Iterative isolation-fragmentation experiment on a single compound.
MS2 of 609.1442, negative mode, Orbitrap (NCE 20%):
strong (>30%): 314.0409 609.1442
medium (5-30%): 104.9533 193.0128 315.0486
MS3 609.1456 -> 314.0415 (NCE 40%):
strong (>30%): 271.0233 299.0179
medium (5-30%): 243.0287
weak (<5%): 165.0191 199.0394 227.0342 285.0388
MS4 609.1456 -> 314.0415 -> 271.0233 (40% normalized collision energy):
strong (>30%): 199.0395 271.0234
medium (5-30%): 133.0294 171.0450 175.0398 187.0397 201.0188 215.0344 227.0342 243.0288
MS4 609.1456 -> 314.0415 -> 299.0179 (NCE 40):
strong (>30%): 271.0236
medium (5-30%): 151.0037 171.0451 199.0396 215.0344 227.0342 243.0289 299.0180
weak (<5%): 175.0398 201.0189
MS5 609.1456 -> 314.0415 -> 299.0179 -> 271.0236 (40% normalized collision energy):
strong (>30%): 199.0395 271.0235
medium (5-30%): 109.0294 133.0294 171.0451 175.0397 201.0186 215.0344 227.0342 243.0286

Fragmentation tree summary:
C27H29O16- -(C11H19O9)-> C16H10O7- -(C2H3O)-> C14H7O6-
C27H29O16- -(C11H19O9)-> C16H10O7- -(CH3)-> C15H7O7- -(CO)-> C14H7O6-
What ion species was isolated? [M-H]-. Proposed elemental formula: C27H30O16. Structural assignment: o1c(-c2ccc(O)c(O)c2)c(OC2OC(CO)C(O)C(O)C2OC2OCC(O)C(O)C2O)c(=O)c2c(O)cc(OC)cc12.
